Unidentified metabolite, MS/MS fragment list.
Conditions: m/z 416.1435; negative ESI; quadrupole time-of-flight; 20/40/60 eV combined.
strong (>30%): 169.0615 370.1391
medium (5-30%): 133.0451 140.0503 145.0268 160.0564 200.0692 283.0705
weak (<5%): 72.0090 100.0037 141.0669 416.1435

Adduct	[M+HCOO]-
Neutral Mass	371.1457
Precursor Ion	C18H21F3N3O5-
Fragments	370.1391 C17H19F3N3O3-; 283.0705 C13H10F3N2O2-; 200.0692 C10H9F3N-; 169.0615 C7H9N2O3-; 160.0564 C10H7FN-; 141.0669 C6H9N2O2-; 140.0503 C10H6N-; 133.0451 C9H6F-
Neutral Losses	CH2O2 (formic acid from the adduct) to 370.1391
Formula	C17H20F3N3O3
Rdbe	8
Groups	amide; urea; benzene ring; morpholine; trifluoromethyl
Smiles	O=C(NCC(=O)N1CCOCC1)NC1CC1c1ccccc1C(F)(F)F
